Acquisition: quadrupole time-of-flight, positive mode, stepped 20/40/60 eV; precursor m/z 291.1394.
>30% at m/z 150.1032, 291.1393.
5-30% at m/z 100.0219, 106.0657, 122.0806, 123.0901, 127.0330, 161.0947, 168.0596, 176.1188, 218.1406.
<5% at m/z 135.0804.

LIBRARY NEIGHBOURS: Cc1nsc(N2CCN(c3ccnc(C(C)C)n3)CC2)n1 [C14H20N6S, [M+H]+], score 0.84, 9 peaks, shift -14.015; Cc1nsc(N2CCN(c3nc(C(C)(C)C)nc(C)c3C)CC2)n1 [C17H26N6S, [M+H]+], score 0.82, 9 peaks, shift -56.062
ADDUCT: [M+H]+
NEUTRAL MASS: 290.1314
CANDIDATE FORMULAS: C9H21ClF2N4O2 (0.0 ppm), C17H19FO3 (+1.0 ppm), C13H18N6S (+2.6 ppm); 25 CHNOPSFCl formulas within 10 ppm
FORMULA: C13H18N6S
PRECURSOR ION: C13H19N6S+
FRAGMENTS: 176.1188 C10H14N3+; 168.0596 C7H10N3S+; 161.0947 C9H11N3+; 150.1032 C8H12N3+; 127.0330 C5H7N2S+
GROUPS: piperazine, pyrimidine
SMILES: CCc1cc(N2CCN(c3nc(C)ns3)CC2)ncn1
